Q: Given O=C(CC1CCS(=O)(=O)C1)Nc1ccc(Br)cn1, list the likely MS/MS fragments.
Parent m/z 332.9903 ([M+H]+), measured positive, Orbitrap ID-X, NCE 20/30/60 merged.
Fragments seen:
moz=41.0384; h=4 / moz=67.0539; h=28 / moz=69.0696; h=24 / moz=94.0523; h=10 / moz=97.0104; h=3 / moz=98.0961; h=9 / moz=133.0315; h=48 / moz=155.9443; h=4 / moz=161.0264; h=100 / moz=172.9709; h=66 / moz=173.9550; h=14 / moz=210.9867; h=5 / moz=238.9817; h=5 / moz=332.9901; h=40
